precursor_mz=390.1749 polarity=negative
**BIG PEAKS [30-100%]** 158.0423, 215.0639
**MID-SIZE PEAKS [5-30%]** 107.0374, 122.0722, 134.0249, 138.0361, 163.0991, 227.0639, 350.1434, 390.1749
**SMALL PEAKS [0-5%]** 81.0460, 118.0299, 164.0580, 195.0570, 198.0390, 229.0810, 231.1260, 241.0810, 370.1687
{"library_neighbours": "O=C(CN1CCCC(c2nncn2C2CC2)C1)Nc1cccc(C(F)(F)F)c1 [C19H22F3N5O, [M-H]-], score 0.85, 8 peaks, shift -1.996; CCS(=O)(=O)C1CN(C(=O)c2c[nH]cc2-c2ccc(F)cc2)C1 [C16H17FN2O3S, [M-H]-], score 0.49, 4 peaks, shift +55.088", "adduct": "[M-H]-", "formula": "C19H23F2N5O2", "fragments": "350.1434 C16H18F2N5O2-; 227.0639 C10H9F2N2O2-; 215.0639 C9H9F2N2O2-; 163.0991 C8H11N4-; 158.0423 C7H6F2NO-; 138.0361 C7H5FNO-; 134.0249 C7H4NO2-; 122.0722 C6H8N3-", "name": "2-[3-(4-cyclopropyl-4H-1,2,4-triazol-3-yl)piperidin-1-yl]-N-[4-(difluoromethoxy)phenyl]acetamide", "smiles": "O=C(CN1CCCC(c2nncn2C2CC2)C1)Nc1ccc(OC(F)F)cc1", "instrument": "Bruker timsTOF Pro 2", "collision_energy": "40 eV", "ccs": "204.1"}
